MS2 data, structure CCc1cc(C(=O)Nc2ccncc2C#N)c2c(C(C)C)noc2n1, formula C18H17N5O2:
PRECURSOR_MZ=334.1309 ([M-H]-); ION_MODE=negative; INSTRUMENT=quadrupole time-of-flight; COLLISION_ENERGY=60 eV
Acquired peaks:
89.0144;1.00 "C5HN2-"
90.0098;0.67
105.0222;0.71
116.0251;0.49 "C6H2N3-"
118.0410;0.92 "C6H4N3-"
131.0255;0.40 "C7H3N2O-"
144.0203;0.53 "C7H2N3O-"
147.0560;0.28 "C8H7N2O-"
CCS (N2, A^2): 180.9
